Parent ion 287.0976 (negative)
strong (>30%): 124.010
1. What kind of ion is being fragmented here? [M-H]-
2. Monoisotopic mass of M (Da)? 288.1045
3. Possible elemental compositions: C14H16N4OS (+1.4 ppm), C11H17FN4O2S (-2.6 ppm), C10H16N4O6 (-7.3 ppm); 38 CHNOPSFCl formulas within 10 ppm
4. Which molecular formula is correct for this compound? C14H16N4OS
5. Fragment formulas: 124.010 C5H4N2S-
6. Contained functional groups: urea; thioether; pyridine
7. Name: 3-[6-(ethylsulfanyl)pyridin-3-yl]-1-[(pyridin-2-yl)methyl]urea
8. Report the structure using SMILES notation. CCSc1ccc(NC(=O)NCc2ccccn2)cn1
9. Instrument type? Bruker timsTOF Pro 2
10. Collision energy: 40 eV
11. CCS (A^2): 174.1
